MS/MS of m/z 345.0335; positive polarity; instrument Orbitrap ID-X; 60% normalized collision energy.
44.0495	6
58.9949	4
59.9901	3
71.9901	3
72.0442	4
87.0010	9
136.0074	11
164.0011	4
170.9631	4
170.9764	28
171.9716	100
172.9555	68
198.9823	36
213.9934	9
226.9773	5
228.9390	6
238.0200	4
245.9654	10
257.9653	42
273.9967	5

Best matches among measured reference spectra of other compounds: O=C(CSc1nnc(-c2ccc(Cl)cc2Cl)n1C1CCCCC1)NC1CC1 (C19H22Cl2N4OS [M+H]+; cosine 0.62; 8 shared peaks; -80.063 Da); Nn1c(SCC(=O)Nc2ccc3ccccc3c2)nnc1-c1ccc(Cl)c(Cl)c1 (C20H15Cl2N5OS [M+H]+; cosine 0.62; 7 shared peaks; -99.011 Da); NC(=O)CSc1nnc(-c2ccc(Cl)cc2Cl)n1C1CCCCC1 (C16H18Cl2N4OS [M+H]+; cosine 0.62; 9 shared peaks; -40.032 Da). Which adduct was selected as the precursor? [M+H]+. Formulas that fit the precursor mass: C13H14Cl2N4OS (-0.9 ppm), C13H9N6O2PS (+4.9 ppm), C12H2F6N6 (+5.0 ppm); 70 CHNOPSFCl formulas within 5 ppm. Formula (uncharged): C13H14Cl2N4OS. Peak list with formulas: 257.9653 C9H6Cl2N3S+; 245.9654 C8H6Cl2N3S+; 228.9390 C8H3Cl2N2S+; 213.9934 C8H6Cl2N3+; 44.0495 C2H6N+. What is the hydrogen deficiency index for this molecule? 8. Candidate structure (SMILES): n1nc(SCC(=O)NC)n(CC)c1-c1ccc(Cl)cc1Cl.
